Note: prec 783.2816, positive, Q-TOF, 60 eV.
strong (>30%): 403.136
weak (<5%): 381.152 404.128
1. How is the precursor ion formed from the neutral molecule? [2M+Na]+
2. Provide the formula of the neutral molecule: C18H19F3N4O2
